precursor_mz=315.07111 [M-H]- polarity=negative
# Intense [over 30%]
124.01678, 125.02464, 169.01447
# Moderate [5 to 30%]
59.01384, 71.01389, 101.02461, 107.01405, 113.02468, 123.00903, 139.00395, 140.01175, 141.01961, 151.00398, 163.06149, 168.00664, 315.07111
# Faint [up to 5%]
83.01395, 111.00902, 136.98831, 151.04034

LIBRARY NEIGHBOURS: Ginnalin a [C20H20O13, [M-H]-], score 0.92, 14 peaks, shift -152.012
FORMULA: C13H16O9
FRAGMENTS: 169.01447 C7H5O5-; 125.02464 C6H5O3-; 124.01678 C6H4O3-
DIAGNOSTIC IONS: 169.01447 = gallate
CLASS: Benzenoids > Benzene and substituted derivatives > Benzoic acids and derivatives
SMILES: Oc1cc(C(=O)OC2COC(CO)C(O)C2O)cc(O)c1O
NAME: Ginnalin C
INSTRUMENT: Orbitrap ID-X
COLLISION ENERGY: NCE 45
